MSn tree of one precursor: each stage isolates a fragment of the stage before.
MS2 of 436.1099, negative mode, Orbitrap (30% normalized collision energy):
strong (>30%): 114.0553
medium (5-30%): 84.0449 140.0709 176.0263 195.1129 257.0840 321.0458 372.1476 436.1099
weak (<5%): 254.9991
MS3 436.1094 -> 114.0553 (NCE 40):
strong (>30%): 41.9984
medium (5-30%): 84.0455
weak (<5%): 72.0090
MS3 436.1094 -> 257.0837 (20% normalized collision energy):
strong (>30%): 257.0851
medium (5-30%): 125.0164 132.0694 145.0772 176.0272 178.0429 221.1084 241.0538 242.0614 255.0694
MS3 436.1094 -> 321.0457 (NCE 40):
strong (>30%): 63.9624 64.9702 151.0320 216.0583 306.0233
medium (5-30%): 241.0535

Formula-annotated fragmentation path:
C20H23ClN3O4S- -(C15H15ClN2O2S)-> C5H8NO2-
C20H23ClN3O4S- -(C5H9NO4S)-> C15H14ClN2-
C20H23ClN3O4S- -(C5H9NO2)-> C15H14ClN2O2S-
- Note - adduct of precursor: [M-H]-
- Anyone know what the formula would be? C20H24ClN3O4S
- SMILES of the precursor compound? CC1=C(c2cccc(Cl)c2)S(=O)(=O)N=C1N1CCC(NC(=O)C2CCCO2)CC1
- Annotated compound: N-{1-[5-(3-CHLOROPHENYL)-4-METHYL-1,1-DIOXIDO-3-ISOTHIAZOLYL]-4-PIPERIDINYL}TETRAHYDRO-2-FURANCARBOXAMIDE
